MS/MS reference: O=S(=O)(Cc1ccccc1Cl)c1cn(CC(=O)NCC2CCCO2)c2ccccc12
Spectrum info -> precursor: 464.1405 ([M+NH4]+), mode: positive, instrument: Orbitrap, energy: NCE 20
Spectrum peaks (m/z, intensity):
383.151 [100] 447.113 [24] [C22H24ClN2O4S+] 254.073 [17] 125.015 [7] [C7H6Cl+]
